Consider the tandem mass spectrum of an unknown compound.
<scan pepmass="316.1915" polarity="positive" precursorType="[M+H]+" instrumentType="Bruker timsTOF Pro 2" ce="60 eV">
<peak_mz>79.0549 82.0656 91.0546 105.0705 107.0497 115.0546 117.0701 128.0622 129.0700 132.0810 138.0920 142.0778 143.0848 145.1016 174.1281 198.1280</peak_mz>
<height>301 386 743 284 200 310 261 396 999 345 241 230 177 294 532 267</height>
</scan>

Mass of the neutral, [M+H]+ basis: 316.1915 - 1.0073 = 315.1842 Da
Within 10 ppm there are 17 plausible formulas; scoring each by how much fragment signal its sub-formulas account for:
C19H25NO3 +2.5 ppm, 100%
C17H22FN5 -5.4 ppm, 93%
C13H26N5O2P +5.7 ppm, 75%
C12H22FN7O2 +7.4 ppm, 75%
Anyone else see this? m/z 138.0920 fits C8H12NO+ from C19H25NO3 but nothing from C17H22FN5.
With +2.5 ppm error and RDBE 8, C19H25NO3 fits the fragments better than the alternatives.
How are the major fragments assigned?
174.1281 C12H16N+, loss of C7H10O3
132.0810 C9H10N+, loss of C10H16O3
129.0700 C10H9+, loss of C9H17NO3
128.0622 C10H8+, loss of C9H18NO3
115.0546 C9H7+, loss of C10H19NO3
91.0546 C7H7+, loss of C12H19NO3; benzyl/tropylium
82.0656 C5H8N+, loss of C14H18O3
Substructure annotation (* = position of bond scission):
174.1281 *C(c1ccccc1)C1CCN(*)CC1
91.0546 *C(*)c1ccccc1
82.0656 *C1CCN(*)CC1
Our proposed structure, O=C(O)CC(c1ccccc1)C1CCN(C(=O)C2CCC2)CC1, matches the formula C19H25NO3.
